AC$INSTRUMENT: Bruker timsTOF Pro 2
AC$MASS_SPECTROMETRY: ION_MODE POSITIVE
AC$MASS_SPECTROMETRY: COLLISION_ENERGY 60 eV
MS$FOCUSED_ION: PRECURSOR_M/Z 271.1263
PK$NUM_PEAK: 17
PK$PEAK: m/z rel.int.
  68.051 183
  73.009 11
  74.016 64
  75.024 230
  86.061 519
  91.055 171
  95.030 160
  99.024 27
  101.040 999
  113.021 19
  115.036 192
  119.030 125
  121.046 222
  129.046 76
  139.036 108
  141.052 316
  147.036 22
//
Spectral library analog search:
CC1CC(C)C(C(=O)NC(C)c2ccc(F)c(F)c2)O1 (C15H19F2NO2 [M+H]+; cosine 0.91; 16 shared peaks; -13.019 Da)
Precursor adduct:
[M+H]+
Q: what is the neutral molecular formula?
C13H16F2N2O2
Major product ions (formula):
141.052 C8H7F2+; 139.036 C8H5F2+; 115.036 C6H5F2+; 86.061 C4H8NO+; 68.051 C4H6N+
2D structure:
CC(NC(=O)C1CC(O)CN1)c1ccc(F)c(F)c1
